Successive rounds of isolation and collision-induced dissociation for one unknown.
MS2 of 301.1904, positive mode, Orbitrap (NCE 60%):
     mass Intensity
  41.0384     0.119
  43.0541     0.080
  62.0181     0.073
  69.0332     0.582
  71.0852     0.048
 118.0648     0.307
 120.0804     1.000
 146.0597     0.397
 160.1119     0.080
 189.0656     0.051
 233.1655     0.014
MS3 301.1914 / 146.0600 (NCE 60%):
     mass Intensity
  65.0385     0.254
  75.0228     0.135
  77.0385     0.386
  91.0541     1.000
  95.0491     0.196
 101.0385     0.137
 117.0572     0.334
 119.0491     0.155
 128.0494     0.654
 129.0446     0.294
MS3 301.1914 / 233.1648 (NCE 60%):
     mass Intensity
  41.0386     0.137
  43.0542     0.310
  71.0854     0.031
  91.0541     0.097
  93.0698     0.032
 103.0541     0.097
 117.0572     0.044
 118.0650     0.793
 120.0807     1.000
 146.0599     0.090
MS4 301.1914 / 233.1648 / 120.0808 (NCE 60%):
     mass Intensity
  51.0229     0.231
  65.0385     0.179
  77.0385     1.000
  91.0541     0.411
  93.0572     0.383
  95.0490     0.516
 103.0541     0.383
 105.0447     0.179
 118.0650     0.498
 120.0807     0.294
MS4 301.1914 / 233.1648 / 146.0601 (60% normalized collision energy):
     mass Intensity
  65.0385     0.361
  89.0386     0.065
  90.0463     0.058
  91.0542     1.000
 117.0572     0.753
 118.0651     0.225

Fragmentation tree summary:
C18H25N2O2+, minus C9H17NO gives C9H8NO+
C18H25N2O2+, minus C4H4O gives C14H21N2O+, minus C6H11NO gives C8H10N+
C18H25N2O2+, minus C4H4O gives C14H21N2O+, minus C5H13N gives C9H8NO+
adduct: [M+H]+
formula: C18H24N2O2
smiles: CC(C)CCNC(=O)c1cccc2c1CCN2C(=O)C1CC1
name: 1-CYCLOPROPANECARBONYL-N-(3-METHYLBUTYL)-2,3-DIHYDRO-1H-INDOLE-4-CARBOXAMIDE
